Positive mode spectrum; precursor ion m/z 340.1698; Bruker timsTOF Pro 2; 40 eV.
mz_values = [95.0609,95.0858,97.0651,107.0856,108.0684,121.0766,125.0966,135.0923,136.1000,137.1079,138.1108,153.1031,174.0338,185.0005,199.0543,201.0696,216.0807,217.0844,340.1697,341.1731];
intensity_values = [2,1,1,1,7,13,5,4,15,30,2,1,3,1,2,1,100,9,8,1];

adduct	[M+H]+
neutral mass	339.1617
precursor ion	C16H26N3O3S+
fragments	137.1079 C8H13N2+; 136.1000 C8H12N2+; 121.0766 C7H9N2+
formula	C16H25N3O3S
rdbe	6
groups	sulfonamide; pyrazole
smiles	Cn1nc2c(c1S(=O)(=O)NC1C3CCOC3C1(C)C)CCCC2
name	N-{7,7-dimethyl-2-oxabicyclo[3.2.0]heptan-6-yl}-2-methyl-4,5,6,7-tetrahydro-2H-indazole-3-sulfonamide
